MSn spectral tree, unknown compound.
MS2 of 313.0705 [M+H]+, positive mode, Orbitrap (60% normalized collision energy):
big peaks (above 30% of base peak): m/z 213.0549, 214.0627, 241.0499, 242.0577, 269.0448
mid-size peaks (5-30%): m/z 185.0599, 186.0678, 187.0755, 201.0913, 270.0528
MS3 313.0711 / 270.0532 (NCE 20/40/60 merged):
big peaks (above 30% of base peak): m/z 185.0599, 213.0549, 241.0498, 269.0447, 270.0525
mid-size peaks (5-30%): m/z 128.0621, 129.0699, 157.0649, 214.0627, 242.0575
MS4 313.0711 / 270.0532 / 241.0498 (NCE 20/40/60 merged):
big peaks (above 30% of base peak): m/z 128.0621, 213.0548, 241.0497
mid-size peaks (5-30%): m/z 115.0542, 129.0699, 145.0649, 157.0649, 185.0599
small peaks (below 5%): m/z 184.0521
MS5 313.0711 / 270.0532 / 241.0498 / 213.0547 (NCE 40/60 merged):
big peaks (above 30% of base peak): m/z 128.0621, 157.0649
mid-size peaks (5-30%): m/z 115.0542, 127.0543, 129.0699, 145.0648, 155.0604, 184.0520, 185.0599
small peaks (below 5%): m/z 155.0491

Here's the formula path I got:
C17H13O6+, minus C2H3O gives C15H10O5+, minus CHO gives C14H9O4+, minus CO gives C13H9O3+
{"formula": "C17H12O6", "class": "Coumarins and derivatives / Furanocoumarins", "smiles": "COc1cc2c(c3oc(=O)c4c(c13)CCC4=O)C1C=COC1O2", "name": "AFLATOXIN B1", "reported_from": "Homo sapiens"}
